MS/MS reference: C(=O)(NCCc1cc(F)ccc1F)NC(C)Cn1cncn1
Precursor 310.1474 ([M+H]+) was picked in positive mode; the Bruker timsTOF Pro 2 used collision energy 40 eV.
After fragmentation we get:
m/e|Int.|Annotation
101.0393|12|
101.0715|5|C4H9N2O+
121.0455|32|
127.0986|3|C5H11N4+
141.0516|70|C8H7F2+
153.0778|2|C6H9N4O+
241.1156|100|C12H15F2N2O+
